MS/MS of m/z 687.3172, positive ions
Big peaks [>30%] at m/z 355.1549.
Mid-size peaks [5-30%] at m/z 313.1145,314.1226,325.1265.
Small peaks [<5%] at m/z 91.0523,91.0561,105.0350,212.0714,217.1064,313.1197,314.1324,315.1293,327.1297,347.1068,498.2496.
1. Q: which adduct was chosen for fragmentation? [2M+Na]+
2. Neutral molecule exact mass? 332.1637
3. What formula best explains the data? C20H20N4O
4. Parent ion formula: C40H40N8NaO2+
5. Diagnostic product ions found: 105.0350 = benzoyl
6. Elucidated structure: Cc1ccnn1-c1ccc(C(=O)N2CCCC2c2ccccn2)cc1
7. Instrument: Bruker timsTOF Pro 2
8. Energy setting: 60 eV
9. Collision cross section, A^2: 271.9
